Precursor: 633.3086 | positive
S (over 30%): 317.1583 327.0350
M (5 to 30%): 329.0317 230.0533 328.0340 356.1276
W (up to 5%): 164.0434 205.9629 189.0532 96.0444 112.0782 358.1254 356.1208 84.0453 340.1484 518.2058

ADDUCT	[2M+H]+
FORMULA	C14H19F3N4O
FRAGMENTS	317.1583 C14H20F3N4O+, 230.0533 C9H7F3N3O+, 164.0434 C5H5F3N3+
SMILES	CC(C)(C)C1NC(=O)CCC1Nc1nccc(C(F)(F)F)n1
INSTRUMENT	Bruker timsTOF Pro 2
COLLISION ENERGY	20/40/60 eV combined
CCS	239.6
